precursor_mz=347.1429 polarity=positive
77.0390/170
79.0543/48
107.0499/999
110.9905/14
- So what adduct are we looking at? [M+H]+
- Which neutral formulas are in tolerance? C18H22N2O3S (+1.5 ppm), C16H24FO5P (+3.1 ppm), C19H15FN6 (+4.0 ppm), C12H24F2N2O5S (-5.1 ppm), C14H24ClN4O2P (+8.9 ppm); 78 CHNOPSFCl formulas within 10 ppm
- Elemental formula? C18H22N2O3S
- Propose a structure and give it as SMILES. CCOc1ccc(CN(C)C(=O)CCNC(=O)c2ccsc2)cc1
- MS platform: Bruker timsTOF Pro 2
- Which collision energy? 60 eV
- CCS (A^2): 189.9
